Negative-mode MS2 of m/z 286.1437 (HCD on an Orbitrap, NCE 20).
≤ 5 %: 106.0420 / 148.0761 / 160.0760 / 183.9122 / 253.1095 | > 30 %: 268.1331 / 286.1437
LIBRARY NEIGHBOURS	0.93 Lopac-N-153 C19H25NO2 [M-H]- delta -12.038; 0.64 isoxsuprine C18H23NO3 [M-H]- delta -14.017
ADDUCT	[M-H]-
NEUTRAL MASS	287.1521
FORMULA	C17H21NO3
CLASS	Phenethylamines
NAME	ritodrine
SMILES	CC(NCCc1ccc(O)cc1)C(O)c1ccc(O)cc1
